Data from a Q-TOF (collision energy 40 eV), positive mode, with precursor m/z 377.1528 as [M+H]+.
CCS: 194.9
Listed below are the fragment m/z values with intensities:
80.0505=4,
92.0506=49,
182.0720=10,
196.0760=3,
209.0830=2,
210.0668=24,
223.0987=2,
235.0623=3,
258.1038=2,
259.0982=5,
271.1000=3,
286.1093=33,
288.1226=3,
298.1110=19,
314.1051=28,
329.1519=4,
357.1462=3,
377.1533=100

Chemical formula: C20H17FN6O
SMILES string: O=C(NCCF)c1cc(-c2cccnc2)nc2c1cnn2Cc1cccnc1
Proposed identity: N-(2-fluoroethyl)-6-(pyridin-3-yl)-1-[(pyridin-3-yl)methyl]-1H-pyrazolo[3,4-b]pyridine-4-carboxamide
